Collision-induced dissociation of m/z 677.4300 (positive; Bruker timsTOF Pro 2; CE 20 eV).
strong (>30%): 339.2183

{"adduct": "[2M+H]+", "neutral_mass": "338.2107", "formula": "C20H26N4O", "fragments": "339.2183 C20H27N4O+"}
